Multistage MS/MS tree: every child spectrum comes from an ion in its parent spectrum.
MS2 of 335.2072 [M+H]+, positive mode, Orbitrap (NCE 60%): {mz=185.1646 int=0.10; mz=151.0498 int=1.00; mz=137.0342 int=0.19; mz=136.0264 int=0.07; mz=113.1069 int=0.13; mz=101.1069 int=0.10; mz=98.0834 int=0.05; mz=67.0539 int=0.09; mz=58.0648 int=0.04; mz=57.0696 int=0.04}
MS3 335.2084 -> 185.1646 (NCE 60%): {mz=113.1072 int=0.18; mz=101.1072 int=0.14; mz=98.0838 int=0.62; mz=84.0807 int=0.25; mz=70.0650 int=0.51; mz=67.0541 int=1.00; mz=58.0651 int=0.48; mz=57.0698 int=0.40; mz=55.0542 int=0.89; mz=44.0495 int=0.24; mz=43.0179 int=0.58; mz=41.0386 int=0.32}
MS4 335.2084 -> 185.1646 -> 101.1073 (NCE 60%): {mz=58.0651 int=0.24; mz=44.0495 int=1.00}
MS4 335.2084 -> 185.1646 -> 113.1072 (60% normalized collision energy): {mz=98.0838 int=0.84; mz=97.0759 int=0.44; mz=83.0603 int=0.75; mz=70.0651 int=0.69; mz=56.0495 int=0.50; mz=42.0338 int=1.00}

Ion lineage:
C17H27N4O3+ -(C7H6N2O2)-> C10H21N2O+ -(C5H8O)-> C5H13N2+
C17H27N4O3+ -(C7H6N2O2)-> C10H21N2O+ -(C4H8O)-> C6H13N2+
formula: C17H26N4O3
smiles: COc1cc(NC(=O)N2CCN(C3CCOCC3)CC2C)ccn1
